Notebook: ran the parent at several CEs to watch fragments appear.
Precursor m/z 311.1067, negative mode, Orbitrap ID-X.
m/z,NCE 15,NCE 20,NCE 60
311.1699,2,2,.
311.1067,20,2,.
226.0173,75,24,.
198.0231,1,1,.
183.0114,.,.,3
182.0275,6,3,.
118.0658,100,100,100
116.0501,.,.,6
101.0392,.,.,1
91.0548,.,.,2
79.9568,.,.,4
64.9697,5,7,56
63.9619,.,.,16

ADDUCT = [M-H]-
FRAGMENTS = 226.0173 C9H8NO4S-, 118.0658 C8H8N-, 64.9697 HO2S-, 63.9619 O2S-
FORMULA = C14H20N2O4S
SMILES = CC1CCCN1S(=O)(=O)NC(Cc1ccccc1)C(=O)O
